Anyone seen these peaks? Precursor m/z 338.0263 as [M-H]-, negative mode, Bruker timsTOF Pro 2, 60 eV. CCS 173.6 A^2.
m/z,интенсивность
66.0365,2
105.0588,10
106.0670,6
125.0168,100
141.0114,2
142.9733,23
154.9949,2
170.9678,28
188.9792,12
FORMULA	C15H14ClNO4S
SMILES	Cc1cc(Cl)ccc1S(=O)(=O)Nc1cccc(CC(=O)O)c1
